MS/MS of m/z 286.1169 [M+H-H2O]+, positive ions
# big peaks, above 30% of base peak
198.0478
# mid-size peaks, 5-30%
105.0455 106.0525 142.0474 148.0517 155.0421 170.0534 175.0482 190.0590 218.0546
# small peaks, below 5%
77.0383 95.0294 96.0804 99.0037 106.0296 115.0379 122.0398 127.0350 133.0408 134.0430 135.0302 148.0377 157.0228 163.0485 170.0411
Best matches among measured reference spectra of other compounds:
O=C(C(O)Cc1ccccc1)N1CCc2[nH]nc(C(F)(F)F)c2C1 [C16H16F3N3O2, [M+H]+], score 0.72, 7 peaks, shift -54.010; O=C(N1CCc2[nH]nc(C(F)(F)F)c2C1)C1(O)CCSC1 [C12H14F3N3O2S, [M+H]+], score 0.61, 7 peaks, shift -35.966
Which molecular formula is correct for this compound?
C13H16F3N3O2
Which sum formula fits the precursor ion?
C13H15F3N3O+
Note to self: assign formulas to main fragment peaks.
198.0478 C8H6F2N3O+, 190.0590 C7H7F3N3+, 175.0482 C7H6F3N2+
Best-matching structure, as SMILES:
CC(O)(C(=O)N1CCc2[nH]nc(C(F)(F)F)c2C1)C1CC1
Which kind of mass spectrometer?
Bruker timsTOF Pro 2
Collision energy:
40 eV
CCS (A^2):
161.9
